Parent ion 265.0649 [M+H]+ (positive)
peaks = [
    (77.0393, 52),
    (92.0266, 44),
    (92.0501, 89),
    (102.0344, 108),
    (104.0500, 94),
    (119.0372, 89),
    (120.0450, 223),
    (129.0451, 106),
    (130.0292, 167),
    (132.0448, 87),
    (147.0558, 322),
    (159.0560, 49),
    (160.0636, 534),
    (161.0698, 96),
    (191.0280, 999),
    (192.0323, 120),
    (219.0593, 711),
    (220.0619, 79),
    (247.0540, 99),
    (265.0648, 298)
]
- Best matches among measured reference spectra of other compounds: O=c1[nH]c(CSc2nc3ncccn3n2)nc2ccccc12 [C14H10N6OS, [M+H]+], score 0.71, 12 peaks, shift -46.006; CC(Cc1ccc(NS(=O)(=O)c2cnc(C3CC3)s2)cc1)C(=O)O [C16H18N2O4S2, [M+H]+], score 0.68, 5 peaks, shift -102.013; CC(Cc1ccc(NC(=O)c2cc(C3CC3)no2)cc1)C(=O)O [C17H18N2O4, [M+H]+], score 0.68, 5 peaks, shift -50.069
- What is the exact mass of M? 264.0569
- Possible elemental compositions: C12H12N2O3S (+2.9 ppm), C11H14ClFO4 (+4.4 ppm), C8H12N2O8 (-6.6 ppm); 41 CHNOPSFCl formulas within 10 ppm
- Molecular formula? C12H12N2O3S
- Which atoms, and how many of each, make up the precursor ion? C12H13N2O3S+
- Which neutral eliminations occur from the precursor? H2O (water) to 247.0540; CH2O2 (formic acid (or H2O + CO)) to 219.0593
- Name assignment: 2-{[(4-oxo-3,4-dihydroquinazolin-2-yl)methyl]sulfanyl}propanoic acid
- Elucidated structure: CC(SCc1nc2ccccc2c(=O)[nH]1)C(=O)O
- Instrument: Bruker timsTOF Pro 2
- Collision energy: stepped 20/40/60 eV
- Collision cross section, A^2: 155.3
